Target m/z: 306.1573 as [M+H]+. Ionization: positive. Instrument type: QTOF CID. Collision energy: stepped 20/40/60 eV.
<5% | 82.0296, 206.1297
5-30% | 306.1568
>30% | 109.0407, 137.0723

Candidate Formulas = C14H19N5O3 (+4.0 ppm), C14H19F4N3 (-4.9 ppm), C11H23ClF3N3O (+6.1 ppm), C10H23F3N3O2P (+6.6 ppm), C19H19N3O (-9.1 ppm); 20 CHNOPSFCl formulas within 10 ppm
Formula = C14H19N5O3
Fragments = 206.1297 C11H16N3O+; 137.0723 C7H9N2O+; 109.0407 C5H5N2O+
Smiles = c1n[nH]cc1OC1COCC1NC(=O)c1cn(CC)nc1C
Name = 1-ethyl-3-methyl-N-[(3S,4S)-4-(1H-pyrazol-4-yloxy)oxolan-3-yl]-1H-pyrazole-4-carboxamide
